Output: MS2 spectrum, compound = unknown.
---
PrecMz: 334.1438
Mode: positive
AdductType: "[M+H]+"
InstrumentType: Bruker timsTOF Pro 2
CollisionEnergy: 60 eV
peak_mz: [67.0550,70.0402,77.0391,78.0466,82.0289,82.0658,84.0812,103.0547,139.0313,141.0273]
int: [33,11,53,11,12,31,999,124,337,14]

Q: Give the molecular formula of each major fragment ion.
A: 139.0313 C8H8Cl+, 103.0547 C8H7+, 84.0812 C5H10N+
Q: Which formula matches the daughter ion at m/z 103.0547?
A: C8H7+
Q: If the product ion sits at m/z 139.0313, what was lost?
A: C8H13N5O
Q: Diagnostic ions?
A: 84.0812 = tetrahydropyridinium (piperidine type), 77.0391 = phenyl
Q: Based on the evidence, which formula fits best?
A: C16H20ClN5O
Q: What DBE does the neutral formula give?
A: 9
Q: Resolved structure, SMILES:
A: Cc1ccc(Cl)cc1CNC(=O)N1CCCC(n2cncn2)C1
